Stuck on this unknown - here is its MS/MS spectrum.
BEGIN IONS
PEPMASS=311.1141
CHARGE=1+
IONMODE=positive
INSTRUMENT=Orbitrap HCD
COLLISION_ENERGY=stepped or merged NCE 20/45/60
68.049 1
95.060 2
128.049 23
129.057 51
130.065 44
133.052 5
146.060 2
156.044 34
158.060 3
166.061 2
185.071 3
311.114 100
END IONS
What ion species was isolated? [M+H]+
Chemical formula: C16H14N4O3
Top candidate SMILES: O=C1NC(=O)N2CCN(C(=O)c3ccnc4ccccc34)CC12
